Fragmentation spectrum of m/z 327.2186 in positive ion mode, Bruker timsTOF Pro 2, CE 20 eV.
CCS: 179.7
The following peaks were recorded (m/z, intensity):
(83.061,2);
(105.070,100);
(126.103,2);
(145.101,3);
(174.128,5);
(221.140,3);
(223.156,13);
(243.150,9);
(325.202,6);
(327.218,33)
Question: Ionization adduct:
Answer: [M+H]+
Question: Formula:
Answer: C19H26N4O
Question: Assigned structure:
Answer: Cc1ccc(CN(CC(=O)Nc2c(C)nn(C)c2C)C2CC2)cc1
